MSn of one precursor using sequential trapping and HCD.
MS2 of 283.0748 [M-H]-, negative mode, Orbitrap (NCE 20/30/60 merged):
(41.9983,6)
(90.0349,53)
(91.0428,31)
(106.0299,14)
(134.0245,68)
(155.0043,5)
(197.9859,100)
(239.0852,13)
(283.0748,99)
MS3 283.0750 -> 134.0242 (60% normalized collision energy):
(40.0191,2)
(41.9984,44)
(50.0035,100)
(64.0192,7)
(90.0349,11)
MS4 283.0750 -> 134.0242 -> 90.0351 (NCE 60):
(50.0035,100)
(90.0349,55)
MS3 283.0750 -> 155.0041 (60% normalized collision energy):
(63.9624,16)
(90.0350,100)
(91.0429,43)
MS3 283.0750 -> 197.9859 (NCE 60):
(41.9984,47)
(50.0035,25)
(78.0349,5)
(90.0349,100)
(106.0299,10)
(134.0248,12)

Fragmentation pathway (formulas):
C12H15N2O4S- -(C5H11NO2S)-> C7H4NO2- -(CO2)-> C6H4N-
C12H15N2O4S- -(C6H10NO2)-> C6H5NO2S-
C12H15N2O4S- -(C5H11N)-> C7H4NO4S-
Question: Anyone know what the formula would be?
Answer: C12H16N2O4S
Question: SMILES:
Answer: O=C(O)c1ccccc1NS(=O)(=O)N1CCCCC1
Question: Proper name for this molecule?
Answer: 2-[(piperidine-1-sulfonyl)amino]benzoic acid
